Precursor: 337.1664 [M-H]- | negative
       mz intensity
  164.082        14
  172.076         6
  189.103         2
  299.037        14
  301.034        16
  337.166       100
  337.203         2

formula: C19H22N4O2
fragments: 172.076 C11H10NO-; 164.082 C8H10N3O-
groups: amide; alcohol; benzene ring; indole; imidazole
smiles: O=C(NC(CO)Cc1c[nH]c2ccccc12)C1CCc2nccn2C1
instrument: Orbitrap ID-X
collision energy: 20% (normalized)
